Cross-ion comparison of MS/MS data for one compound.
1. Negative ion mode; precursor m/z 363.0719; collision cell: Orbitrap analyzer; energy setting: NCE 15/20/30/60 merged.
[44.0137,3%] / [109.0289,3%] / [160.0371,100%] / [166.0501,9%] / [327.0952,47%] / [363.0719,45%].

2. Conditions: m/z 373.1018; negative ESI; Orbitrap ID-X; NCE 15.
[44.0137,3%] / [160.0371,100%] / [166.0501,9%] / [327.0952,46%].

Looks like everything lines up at 328.1025 from 363.0719 as [M+Cl]-; 328.1036 from 373.1018 as [M+HCOO]- neutral.
Neutral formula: C15H15F3N2O3. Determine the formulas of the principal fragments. from the [M+Cl]- precursor, 327.0952 C15H14F3N2O3-, 166.0501 C8H8NO3-, 160.0371 C7H5F3N-. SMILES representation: N(C(=O)NCCC(O)c1ccco1)c1ccc(C(F)(F)F)cc1.
